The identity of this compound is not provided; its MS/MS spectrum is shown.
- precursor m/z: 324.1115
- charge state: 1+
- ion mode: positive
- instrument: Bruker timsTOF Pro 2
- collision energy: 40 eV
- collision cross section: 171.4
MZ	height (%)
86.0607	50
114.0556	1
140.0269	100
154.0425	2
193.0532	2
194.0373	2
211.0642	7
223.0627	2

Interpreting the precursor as [M+H]+ gives M = 324.1115 - 1.0073, i.e. 323.1042 Da.
Accurate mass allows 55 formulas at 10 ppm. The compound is C15H18ClN3O3 (+1.7 ppm, 8 rings plus double bonds).
Explaining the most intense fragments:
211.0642 C10H12ClN2O+, loss of C5H7NO2
140.0269 C7H7ClN+, loss of C8H12N2O3
86.0607 C4H8NO+, loss of C11H11ClN2O2
Match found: C15H18ClN3O3 / O=C(NC1CCN(c2ccccc2Cl)C1=O)C1CNCCO1
